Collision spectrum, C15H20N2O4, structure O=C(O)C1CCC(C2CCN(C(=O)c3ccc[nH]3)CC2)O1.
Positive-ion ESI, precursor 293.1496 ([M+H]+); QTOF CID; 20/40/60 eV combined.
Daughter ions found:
- 87.0446 (0.02) (C4H7O2+)
- 94.0293 (0.08) (C5H4NO+)
- 154.1232 (0.12) (C9H16NO+)
- 200.1289 (1.00) (C10H18NO3+)
- 226.1084 (0.02) (C11H16NO4+)
- 293.1504 (0.12) (C15H21N2O4+)
